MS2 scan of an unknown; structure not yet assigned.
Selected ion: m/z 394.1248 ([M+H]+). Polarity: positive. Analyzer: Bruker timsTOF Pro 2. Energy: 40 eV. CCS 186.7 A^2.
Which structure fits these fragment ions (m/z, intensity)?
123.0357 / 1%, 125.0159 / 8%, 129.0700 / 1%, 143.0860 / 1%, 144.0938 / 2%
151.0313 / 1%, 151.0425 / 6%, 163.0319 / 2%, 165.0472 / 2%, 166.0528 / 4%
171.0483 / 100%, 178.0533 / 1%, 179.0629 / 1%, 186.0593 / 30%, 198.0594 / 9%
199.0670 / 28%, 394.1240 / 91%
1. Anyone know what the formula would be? C18H18ClF2N5O
2. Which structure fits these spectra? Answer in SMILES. FC(F)c1nnc2ccc(NCC3(c4cccc(Cl)c4)CCOCC3)nn12
